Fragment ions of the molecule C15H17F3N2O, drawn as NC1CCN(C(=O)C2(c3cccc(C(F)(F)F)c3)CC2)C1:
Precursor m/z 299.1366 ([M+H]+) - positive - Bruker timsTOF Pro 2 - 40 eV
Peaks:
m/z 115.0547[3] C9H7+;116.0628[13];145.0456[10];164.0438[7] C10H6F2+;165.0514[100] C10H7F2+;183.0423[4] C10H6F3+;185.0579[72] C10H8F3+.
